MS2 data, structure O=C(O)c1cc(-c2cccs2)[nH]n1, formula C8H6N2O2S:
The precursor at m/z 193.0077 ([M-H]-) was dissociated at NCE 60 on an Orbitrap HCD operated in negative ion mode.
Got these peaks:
strong (>30%): 65.0140
medium (5-30%): 40.0188 56.9800 82.9956 107.9908
weak (<5%): 64.0062 81.9752
